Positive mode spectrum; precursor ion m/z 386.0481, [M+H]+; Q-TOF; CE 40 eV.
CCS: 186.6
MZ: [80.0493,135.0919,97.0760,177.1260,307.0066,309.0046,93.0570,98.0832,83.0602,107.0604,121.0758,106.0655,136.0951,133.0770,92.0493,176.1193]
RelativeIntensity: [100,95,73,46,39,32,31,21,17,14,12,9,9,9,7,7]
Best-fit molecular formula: C16H17Cl2N3O2S. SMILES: O=S(=O)(c1c(Cl)cccc1Cl)N1CCN(Cc2ccncc2)CC1.
